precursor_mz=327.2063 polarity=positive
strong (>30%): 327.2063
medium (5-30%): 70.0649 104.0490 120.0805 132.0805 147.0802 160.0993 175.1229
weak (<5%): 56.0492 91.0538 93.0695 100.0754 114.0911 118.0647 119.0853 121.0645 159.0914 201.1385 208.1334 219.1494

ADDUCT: [M+H]+
FORMULA: C20H26N2O2
SMILES: Cc1ccc(OCC(O)CN2CCN(c3ccccc3)CC2)cc1
NAME: 1-(4-methylphenoxy)-3-(4-phenylpiperazin-1-yl)propan-2-ol
INSTRUMENT: Orbitrap ID-X
COLLISION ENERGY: merged NCE 20/45/60
